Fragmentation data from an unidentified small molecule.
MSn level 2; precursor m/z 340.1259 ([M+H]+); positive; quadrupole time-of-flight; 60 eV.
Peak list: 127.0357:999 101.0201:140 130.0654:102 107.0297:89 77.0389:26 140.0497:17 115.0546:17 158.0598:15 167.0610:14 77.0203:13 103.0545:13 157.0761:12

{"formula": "C19H15F2N3O", "smiles": "N#CC1CN(Cc2cccc(F)c2F)CC12C(=O)Nc1ccccc12"}
